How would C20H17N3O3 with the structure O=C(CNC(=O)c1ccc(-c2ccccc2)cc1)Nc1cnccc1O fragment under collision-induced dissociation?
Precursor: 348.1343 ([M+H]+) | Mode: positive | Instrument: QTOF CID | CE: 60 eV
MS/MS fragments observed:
93.045	2	C5H5N2+
94.029	3	C5H4NO+
111.056	100	C5H7N2O+
121.040	2	C6H5N2O+
123.055	3	C6H7N2O+
127.055	5
151.054	16	C12H7+
152.063	96	C12H8+
153.070	95	C12H9+
181.065	36	C13H9O+
273.103	2
Collision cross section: 193.1
